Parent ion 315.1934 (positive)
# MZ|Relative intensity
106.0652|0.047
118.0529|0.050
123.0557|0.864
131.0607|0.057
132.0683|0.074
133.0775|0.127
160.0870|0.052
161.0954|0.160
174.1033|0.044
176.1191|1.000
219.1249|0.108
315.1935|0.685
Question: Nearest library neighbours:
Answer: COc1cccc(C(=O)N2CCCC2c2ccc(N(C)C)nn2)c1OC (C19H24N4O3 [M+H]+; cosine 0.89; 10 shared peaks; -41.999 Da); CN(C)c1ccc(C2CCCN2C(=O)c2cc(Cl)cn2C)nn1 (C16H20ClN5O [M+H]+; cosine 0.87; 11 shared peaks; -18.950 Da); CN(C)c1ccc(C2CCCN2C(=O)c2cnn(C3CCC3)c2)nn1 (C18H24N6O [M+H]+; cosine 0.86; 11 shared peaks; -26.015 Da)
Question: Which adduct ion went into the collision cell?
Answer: [M+H]+
Question: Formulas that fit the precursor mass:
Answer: C13H23FN6O2 (-1.7 ppm), C16H22N6O (+2.0 ppm), C15H27ClN4O (-3.9 ppm); 23 CHNOPSFCl formulas within 10 ppm
Question: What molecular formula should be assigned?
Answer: C16H22N6O
Question: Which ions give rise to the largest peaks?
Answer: 219.1249 C11H15N4O+; 176.1191 C10H14N3+; 160.0870 C9H10N3+; 133.0775 C8H9N2+; 132.0683 C8H8N2+; 131.0607 C8H7N2+; 123.0557 C6H7N2O+; 118.0529 C7H6N2+
Question: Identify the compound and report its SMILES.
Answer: Cc1nn(C)cc1C(=O)N1CCCC1c1ccc(N(C)C)nn1
Question: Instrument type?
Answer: Bruker timsTOF Pro 2
Question: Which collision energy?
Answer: stepped 20/40/60 eV
Question: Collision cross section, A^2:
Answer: 178.3
